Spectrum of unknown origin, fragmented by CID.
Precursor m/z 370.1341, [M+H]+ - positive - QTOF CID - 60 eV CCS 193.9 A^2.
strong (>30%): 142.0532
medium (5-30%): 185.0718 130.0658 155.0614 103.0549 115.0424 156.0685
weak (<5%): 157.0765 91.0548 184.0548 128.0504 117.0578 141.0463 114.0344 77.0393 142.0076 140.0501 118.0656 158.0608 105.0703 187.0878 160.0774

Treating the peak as [M+H]+ leaves a neutral of 370.1341 - 1.0073 = 369.1268 Da.
Mass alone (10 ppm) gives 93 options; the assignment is C18H19N5O2S, error +2.4 ppm, RDBE 12.
Fragment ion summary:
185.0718 C11H9N2O+, loss of C7H11N3OS
184.0548 C7H10N3OS+, loss of C11H10N2O
157.0765 C10H9N2+, loss of C8H11N3O2S
156.0685 C10H8N2+, loss of C8H12N3O2S
155.0614 C10H7N2+, loss of C8H13N3O2S
142.0532 C9H6N2+, loss of C9H14N3O2S
91.0548 C7H7+, loss of C11H13N5O2S
Fragment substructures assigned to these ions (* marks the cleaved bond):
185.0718 *c1nn(-c2ccc(C)cc2)ccc1=O
184.0548 *C(=O)Nc1nnc(CC(C)C)s1
91.0548 *c1ccc(C)cc1
All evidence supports C18H19N5O2S with the connectivity Cc1ccc(-n2ccc(=O)c(C(=O)Nc3nnc(CC(C)C)s3)n2)cc1.
